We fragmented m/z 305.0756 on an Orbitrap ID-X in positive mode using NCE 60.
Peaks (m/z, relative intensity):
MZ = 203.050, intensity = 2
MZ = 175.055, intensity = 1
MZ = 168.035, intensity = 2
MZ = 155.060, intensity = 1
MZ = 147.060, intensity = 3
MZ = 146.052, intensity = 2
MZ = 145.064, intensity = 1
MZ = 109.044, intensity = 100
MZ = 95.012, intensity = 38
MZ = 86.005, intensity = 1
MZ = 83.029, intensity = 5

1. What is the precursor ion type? [M+H]+
2. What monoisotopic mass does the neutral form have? 304.0682
3. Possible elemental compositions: C9H21ClN2O3S2 (+0.4 ppm), C15H13FN2O2S (+0.5 ppm), C9H13ClN6O4 (-1.2 ppm), C18H12N2OS (+4.2 ppm); 31 CHNOPSFCl formulas within 5 ppm
4. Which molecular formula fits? C15H13FN2O2S
5. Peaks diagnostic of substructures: 109.044 = fluorobenzyl
6. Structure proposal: O=C(c1ccco1)N1CCN=C1SCc1cccc(F)c1
